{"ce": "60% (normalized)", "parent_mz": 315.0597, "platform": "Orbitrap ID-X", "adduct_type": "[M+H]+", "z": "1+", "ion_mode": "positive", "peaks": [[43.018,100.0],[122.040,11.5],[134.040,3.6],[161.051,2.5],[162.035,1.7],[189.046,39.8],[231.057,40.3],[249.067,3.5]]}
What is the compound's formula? C16H11FN2O2S
Which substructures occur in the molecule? ketone, benzene ring, thiophene, pyrazole, aryl fluoride
Give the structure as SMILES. CC(=O)c1nn(-c2ccc(F)cc2)cc1C(=O)c1cccs1
